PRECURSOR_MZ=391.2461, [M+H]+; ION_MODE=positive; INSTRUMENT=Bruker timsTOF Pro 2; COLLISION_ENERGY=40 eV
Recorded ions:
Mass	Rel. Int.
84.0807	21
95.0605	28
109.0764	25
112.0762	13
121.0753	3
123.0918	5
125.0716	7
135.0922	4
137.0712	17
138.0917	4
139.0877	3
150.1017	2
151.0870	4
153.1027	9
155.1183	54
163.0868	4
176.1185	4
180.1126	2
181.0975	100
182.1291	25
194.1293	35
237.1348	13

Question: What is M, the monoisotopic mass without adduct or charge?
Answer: 390.2379
Question: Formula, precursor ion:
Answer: C19H31N6O3+
Question: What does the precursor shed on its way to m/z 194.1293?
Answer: C9H15N3O2
Question: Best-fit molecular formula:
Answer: C19H30N6O3
Question: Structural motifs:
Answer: lactam; tertiary amine; urea; piperidine; morpholine; pyrazole
Question: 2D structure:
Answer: CN1CCOC(CNC(=O)NC2CC3CCCCN3C2=O)C1c1cnn(C)c1
